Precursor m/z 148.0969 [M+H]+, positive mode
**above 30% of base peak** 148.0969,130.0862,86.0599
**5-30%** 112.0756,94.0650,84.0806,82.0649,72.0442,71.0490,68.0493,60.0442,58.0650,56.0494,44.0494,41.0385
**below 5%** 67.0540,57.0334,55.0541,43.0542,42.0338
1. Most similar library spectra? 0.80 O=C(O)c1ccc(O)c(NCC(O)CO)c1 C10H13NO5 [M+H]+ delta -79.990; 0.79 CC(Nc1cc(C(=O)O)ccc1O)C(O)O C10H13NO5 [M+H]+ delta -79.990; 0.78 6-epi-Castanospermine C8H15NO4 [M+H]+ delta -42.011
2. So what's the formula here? C6H13NO3
3. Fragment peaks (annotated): 130.0862 C6H12NO2+, 112.0756 C6H10NO+, 86.0599 C4H8NO+
4. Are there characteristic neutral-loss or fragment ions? 84.0806 = tetrahydropyridinium (piperidine type)
5. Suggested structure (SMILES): OCC1NCCC(O)C1O
6. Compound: Fagomine
7. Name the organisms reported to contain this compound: Morus alba, Castanospermum australe, among others
8. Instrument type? Orbitrap ID-X
9. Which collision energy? stepped or merged NCE 20/30/60
